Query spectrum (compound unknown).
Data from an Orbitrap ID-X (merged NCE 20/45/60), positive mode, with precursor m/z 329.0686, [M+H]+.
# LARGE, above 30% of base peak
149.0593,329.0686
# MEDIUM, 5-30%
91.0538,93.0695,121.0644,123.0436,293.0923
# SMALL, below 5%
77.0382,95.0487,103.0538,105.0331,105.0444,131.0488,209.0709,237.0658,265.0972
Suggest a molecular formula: C17H13ClN2O3. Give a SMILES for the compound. O=C(Cn1c(Cl)nc2ccccc21)c1ccc2c(c1)OCCO2.
